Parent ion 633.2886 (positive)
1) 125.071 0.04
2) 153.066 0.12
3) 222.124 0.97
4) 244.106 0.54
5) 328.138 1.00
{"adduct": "[2M+Na]+", "formula": "C14H19N5O3", "fragments": "328.138 C14H19N5NaO3+, 244.106 C11H15N3NaO2+, 222.124 C11H16N3O2+, 153.066 C7H9N2O2+, 125.071 C6H9N2O+", "smiles": "Cc1nc(C2CCCN2Cc2cc(=O)n(C)c(=O)n2C)no1", "instrument": "Bruker timsTOF Pro 2", "collision_energy": "stepped 20/40/60 eV", "ccs": "237.8"}
